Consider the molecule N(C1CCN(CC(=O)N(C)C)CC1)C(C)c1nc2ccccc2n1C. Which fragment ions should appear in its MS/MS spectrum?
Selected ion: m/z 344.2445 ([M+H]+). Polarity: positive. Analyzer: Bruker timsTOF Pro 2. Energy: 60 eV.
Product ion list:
BEGIN PEAKS
65.0397 / 4 [C5H5+],
70.0663 / 4 [C4H8N+],
77.0393 / 5 [C6H5+],
84.0818 / 51 [C5H10N+],
86.0610 / 5 [C4H8NO+],
92.0501 / 37 [C6H6N+],
94.0658 / 8 [C6H8N+],
96.0814 / 76 [C6H10N+],
98.0973 / 26 [C6H12N+],
118.0528 / 7 [C7H6N2+],
119.0619 / 8 [C7H7N2+],
129.1027 / 9 [C6H13N2O+],
131.0613 / 14 [C8H7N2+],
132.0689 / 6 [C8H8N2+],
133.0767 / 100 [C8H9N2+],
139.1234 / 5 [C8H15N2+],
141.1040 / 8 [C7H13N2O+],
143.0605 / 5 [C9H7N2+],
144.0695 / 8 [C9H8N2+],
159.0923 / 73 [C10H11N2+]
END PEAKS
CCS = 183.9
